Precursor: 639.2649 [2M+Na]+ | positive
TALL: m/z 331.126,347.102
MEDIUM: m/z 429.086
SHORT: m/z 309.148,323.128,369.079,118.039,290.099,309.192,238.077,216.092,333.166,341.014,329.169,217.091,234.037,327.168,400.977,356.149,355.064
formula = C15H20N2O5
smiles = O=C(O)CC(C)(C)CC(=O)Nc1ccc(NC(=O)OC)cc1
name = 4-({4-[(methoxycarbonyl)amino]phenyl}carbamoyl)-3,3-dimethylbutanoic acid
instrument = Bruker timsTOF Pro 2
collision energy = stepped 20/40/60 eV
ccs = 290.9
